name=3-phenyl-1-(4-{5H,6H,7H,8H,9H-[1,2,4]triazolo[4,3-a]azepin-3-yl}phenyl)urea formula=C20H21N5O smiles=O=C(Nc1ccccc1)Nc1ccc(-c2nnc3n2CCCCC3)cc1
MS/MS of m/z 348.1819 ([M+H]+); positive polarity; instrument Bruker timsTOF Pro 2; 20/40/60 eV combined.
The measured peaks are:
119.061 (3, C7H7N2+), 145.040 (20), 160.051 (2), 174.091 (5), 199.062 (8, C10H7N4O+), 200.070 (22, C10H8N4O+), 213.078 (21, C11H9N4O+), 229.145 (9, C13H17N4+), 255.125 (100, C14H15N4O+), 348.183 (78, C20H22N5O+)
Ion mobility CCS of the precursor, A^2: 193.8
